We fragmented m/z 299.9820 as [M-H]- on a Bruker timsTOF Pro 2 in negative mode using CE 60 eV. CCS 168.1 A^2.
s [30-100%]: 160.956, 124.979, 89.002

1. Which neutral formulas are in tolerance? C10H7NO8S (+0.1 ppm), C10H8Cl2F3NO2 (+2.9 ppm), C10H5ClFN3O5 (-3.0 ppm), C13H4ClF4NO (-8.2 ppm); 56 CHNOPSFCl formulas within 10 ppm
2. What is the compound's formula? C10H8Cl2F3NO2
3. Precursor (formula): C10H7Cl2F3NO2-
4. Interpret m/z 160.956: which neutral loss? C4H4F3NO
5. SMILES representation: c1(Cl)cc(Cl)ccc1OCC(=O)NCC(F)(F)F
